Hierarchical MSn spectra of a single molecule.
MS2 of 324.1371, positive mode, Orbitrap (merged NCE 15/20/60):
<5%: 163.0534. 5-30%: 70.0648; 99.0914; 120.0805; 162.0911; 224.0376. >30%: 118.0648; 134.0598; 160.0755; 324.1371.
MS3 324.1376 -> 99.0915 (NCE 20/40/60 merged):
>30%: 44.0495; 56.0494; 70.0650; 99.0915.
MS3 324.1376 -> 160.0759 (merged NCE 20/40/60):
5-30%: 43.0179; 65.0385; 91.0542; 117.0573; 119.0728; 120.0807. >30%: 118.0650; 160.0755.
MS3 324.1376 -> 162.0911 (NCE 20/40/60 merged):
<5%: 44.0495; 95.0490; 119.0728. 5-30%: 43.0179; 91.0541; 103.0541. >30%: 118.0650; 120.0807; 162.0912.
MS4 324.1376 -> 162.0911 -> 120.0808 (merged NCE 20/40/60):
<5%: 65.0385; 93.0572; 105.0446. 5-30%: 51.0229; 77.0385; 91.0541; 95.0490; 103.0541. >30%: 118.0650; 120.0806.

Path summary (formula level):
C15H22N3O3S+ -(C10H11NO3S)-> C5H11N2+
C15H22N3O3S+ -(C5H12N2O2S)-> C10H10NO+
C15H22N3O3S+ -(C5H10N2O2S)-> C10H12NO+ -(C2H2O)-> C8H10N+
Adduct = [M+H]+
Formula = C15H21N3O3S
Smiles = CC(=O)N1CCc2cc(S(=O)(=O)N3CCCNCC3)ccc21
